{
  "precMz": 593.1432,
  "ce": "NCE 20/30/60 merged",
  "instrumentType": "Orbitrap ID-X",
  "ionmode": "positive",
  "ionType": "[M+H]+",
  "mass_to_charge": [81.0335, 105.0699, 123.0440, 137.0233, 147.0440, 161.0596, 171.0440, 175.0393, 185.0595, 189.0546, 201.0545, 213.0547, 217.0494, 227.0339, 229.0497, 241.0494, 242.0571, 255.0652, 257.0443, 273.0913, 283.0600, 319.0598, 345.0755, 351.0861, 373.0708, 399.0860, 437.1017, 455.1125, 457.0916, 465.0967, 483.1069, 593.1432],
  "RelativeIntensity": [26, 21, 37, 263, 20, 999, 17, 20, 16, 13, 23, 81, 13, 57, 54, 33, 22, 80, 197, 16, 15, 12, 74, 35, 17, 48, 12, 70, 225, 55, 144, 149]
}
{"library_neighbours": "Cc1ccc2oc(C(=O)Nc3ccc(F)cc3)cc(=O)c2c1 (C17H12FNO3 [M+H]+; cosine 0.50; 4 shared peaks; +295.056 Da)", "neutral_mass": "592.1369", "formula": "C34H24O10", "smiles": "C12CC(C)(Oc3cc(O)ccc31)C(=O)C1c3c(O)cc(-c4cc5ccc(O)cc5o4)cc3OC3(c4ccc(O)cc4O)OC213", "name": "Mulberrofuran q", "main_genus": "Morus"}
